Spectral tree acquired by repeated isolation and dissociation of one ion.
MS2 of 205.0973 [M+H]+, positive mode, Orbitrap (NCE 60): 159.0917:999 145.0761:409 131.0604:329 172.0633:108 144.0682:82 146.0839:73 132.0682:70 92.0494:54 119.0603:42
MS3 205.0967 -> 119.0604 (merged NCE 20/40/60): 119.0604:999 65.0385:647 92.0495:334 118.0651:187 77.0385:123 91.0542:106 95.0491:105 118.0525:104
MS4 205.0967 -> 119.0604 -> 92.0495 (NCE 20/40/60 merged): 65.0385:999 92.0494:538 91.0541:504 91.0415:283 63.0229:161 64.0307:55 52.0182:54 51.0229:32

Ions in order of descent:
C11H13N2O2+ -(C4H6O2)-> C7H7N2+ -(CHN)-> C6H6N+
Formula: C11H12N2O2
Smiles: CCc1nc2ccccc2n1CC(=O)O
